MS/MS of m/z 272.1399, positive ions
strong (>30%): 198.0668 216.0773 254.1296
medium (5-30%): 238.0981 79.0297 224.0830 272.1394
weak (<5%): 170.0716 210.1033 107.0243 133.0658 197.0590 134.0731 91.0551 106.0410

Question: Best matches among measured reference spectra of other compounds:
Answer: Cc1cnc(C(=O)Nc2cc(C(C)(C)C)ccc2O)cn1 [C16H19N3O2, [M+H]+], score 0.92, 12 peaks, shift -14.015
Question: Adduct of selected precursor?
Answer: [M+H]+
Question: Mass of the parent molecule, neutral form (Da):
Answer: 271.1321
Question: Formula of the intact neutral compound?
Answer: C15H17N3O2
Question: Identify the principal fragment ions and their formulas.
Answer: 254.1296 C15H16N3O+, 216.0773 C11H10N3O2+, 198.0668 C11H8N3O+
Question: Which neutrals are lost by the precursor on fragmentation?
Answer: H2O (water) to 254.1296; C4H8 (butene) to 216.0773
Question: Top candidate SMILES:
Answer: CC(C)(C)c1ccc(O)c(NC(=O)c2cnccn2)c1
Question: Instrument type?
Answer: Bruker timsTOF Pro 2
Question: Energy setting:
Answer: stepped 20/40/60 eV
Question: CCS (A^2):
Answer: 165.6
